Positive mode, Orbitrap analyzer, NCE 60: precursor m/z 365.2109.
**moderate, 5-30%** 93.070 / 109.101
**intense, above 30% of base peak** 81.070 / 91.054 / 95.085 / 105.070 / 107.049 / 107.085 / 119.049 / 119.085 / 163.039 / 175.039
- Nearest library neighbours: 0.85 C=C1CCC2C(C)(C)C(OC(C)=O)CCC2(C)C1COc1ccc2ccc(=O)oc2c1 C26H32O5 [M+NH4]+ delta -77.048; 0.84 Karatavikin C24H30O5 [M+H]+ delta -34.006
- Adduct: [M+H-H2O]+
- Neutral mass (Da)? 382.2144
- Molecular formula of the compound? C24H30O4
- What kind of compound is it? Coumarins and derivatives
- SMILES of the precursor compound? C=C1CCC2C(C)(C)C(O)CCC2(C)C1COc1ccc2ccc(=O)oc2c1
- What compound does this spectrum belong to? Gummosin
